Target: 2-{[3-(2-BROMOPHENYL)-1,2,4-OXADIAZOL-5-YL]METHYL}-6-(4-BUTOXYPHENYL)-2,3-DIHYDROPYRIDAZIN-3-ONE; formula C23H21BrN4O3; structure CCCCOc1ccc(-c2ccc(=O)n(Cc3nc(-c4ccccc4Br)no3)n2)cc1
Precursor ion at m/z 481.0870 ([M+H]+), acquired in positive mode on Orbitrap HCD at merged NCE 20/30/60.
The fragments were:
# Low abundance, up to 5%
481.086 [C23H22BrN4O3+] 130.065 57.070 [C4H9+] 174.055 229.122
# Less abundant, 5 to 30%
173.071 [C10H9N2O+] 173.059 146.060
# Abundant, over 30%
257.128 [C15H17N2O2+] 285.124 201.066 [C11H9N2O2+]
